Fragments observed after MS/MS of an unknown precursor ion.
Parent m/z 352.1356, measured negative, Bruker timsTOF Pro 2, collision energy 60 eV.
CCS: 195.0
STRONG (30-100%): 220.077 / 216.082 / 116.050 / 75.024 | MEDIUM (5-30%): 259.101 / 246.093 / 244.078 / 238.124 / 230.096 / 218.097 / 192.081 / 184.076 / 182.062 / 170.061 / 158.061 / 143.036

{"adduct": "[M-H]-", "precursor_ion": "C21H19FNO3-", "fragments": "246.093 C17H12NO-, 244.078 C14H11FNO2-, 220.077 C15H10NO-, 184.076 C12H10NO-, 170.061 C11H8NO-, 143.036 C9H5NO-, 116.050 C8H6N-, 75.024 C6H3-", "formula": "C21H20FNO3", "smiles": "Fc1cc(C(=O)O)ccc1C(=O)N1CC(c2ccccc2)C2CCCC21", "name": "3-fluoro-4-{3-phenyl-octahydrocyclopenta[b]pyrrole-1-carbonyl}benzoic acid"}
